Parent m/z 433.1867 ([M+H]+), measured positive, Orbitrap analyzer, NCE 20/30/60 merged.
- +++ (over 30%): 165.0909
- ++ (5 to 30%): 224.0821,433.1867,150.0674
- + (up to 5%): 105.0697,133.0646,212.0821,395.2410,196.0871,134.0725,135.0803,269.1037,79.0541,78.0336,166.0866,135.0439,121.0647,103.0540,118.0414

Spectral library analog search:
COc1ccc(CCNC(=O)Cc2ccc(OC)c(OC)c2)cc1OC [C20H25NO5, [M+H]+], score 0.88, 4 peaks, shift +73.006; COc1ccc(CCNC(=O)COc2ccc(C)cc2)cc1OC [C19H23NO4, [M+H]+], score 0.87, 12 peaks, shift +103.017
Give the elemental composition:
C24H24N4O4
RDBE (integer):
15
Annotated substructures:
amide, methoxy, benzene ring, pyridine, imidazole
Name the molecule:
N-[1-(3,4-DIMETHOXYPHENYL)ETHYL]-2-{2-OXO-3-PHENYL-1H,2H,3H-IMIDAZO[4,5-B]PYRIDIN-1-YL}ACETAMIDE
Predicted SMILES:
COc1ccc(C(C)NC(=O)Cn2c(=O)n(-c3ccccc3)c3ncccc32)cc1OC
